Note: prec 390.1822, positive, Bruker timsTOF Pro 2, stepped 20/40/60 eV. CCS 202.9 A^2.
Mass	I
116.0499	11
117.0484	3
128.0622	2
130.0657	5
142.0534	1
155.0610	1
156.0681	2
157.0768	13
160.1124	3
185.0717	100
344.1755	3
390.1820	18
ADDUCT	[M+H]+
FORMULA	C23H23N3O3
SMILES	c1ccccc1C1(C(=O)O)CCN(C(=O)c2ccc(-n3nccc3C)cc2)CC1
